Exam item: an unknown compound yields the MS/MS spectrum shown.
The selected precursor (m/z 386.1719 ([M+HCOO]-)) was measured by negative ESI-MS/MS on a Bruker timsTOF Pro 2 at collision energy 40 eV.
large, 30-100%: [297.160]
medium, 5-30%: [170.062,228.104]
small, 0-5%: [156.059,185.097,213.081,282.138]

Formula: C19H23N3O3
Smiles: C1CC(C(=O)NCc2ccc3cc(OC)ccc3c2)CN(C(N)=O)C1
